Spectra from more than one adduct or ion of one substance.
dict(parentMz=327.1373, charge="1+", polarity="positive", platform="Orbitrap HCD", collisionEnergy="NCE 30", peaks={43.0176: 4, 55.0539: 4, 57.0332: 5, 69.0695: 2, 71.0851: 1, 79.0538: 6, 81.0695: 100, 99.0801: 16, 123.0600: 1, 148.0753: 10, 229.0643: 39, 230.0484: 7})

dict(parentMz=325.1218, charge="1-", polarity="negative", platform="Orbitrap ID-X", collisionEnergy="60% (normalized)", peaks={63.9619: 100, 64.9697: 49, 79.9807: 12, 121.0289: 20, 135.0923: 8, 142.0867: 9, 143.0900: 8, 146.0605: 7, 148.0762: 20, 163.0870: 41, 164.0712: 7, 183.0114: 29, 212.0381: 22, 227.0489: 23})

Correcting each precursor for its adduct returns 326.1300 from 327.1373 as [M+H]+, 326.1291 from 325.1218 as [M-H]-.
Q: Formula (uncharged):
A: C15H22N2O4S
Q: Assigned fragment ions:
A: from the [M-H]- precursor, 227.0489 C9H11N2O3S-; 212.0381 C9H10NO3S-; 183.0114 C8H7O3S-; 64.9697 HO2S-; 63.9619 O2S-
Q: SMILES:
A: CN(C)C(=O)c1cccc(S(=O)(=O)NC2CCCOCC2)c1
